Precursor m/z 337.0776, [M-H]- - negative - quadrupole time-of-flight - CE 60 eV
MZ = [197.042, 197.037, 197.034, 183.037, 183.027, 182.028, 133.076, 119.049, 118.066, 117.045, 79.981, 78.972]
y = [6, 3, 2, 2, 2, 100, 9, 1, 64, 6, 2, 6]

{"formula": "C16H19ClN2O2S", "smiles": "O=S(N)(=O)c1cccc(C(C)N(C)Cc2ccc(Cl)cc2)c1", "name": "3-(1-{[(4-chlorophenyl)methyl](methyl)amino}ethyl)benzene-1-sulfonamide"}
